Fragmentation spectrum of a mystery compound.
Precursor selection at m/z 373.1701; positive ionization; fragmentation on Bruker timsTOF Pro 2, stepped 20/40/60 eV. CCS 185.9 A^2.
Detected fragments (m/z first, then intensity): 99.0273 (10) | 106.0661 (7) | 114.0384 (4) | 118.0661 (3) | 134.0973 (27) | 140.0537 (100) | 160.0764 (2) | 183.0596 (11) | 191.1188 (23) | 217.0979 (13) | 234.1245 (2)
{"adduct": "[M+H]+", "formula": "C19H24N4O2S", "groups": "amide, urea, benzene ring, thiazole", "smiles": "c1ccc2c(c1)CCCN2C(=O)CNC(=O)NC(C)c1sc(C)nc1C", "name": "3-[1-(2,4-dimethyl-1,3-thiazol-5-yl)ethyl]-1-[2-oxo-2-(1,2,3,4-tetrahydroquinolin-1-yl)ethyl]urea"}
